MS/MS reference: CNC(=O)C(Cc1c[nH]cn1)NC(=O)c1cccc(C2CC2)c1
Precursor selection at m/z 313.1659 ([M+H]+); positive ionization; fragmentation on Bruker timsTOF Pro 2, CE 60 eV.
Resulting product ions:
115.055 100 C9H7+
91.055 53 C7H7+
145.065 37 C10H9O+
117.070 26 C9H9+
89.039 4 C7H5+
95.061 3 C5H7N2+
CCS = 183.4
